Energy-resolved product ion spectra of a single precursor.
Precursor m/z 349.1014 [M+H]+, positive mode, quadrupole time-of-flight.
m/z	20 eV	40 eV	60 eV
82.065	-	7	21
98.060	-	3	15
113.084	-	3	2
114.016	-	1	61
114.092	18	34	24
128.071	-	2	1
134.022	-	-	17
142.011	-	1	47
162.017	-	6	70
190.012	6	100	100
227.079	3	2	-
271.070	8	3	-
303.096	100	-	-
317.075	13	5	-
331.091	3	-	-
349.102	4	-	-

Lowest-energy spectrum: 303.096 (C13H14F3N2O3+) on top. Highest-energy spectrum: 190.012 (C7H3F3NO2+) on top.
Formula:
C14H15F3N2O5
In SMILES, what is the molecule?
COCC1(C(=O)O)CCCN1C(=O)c1ccc(C(F)(F)F)[nH]c1=O
